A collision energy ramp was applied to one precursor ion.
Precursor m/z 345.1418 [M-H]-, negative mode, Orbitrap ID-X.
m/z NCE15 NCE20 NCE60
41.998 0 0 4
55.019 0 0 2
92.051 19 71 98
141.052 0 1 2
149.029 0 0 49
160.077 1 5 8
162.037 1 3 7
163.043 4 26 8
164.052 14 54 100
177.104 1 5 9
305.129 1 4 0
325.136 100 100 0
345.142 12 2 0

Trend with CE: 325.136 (C19H18FN2O2-) dominant early, 164.052 (C9H7FNO-) dominant late.
Q: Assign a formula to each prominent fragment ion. 325.136 C19H18FN2O2-; 164.052 C9H7FNO-; 149.029 C8H4FNO-; 92.051 C6H6N-. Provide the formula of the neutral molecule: C19H20F2N2O2. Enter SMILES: CC(C(=O)NC(C)(C)C(=O)Nc1ccccc1)c1c(F)cccc1F.
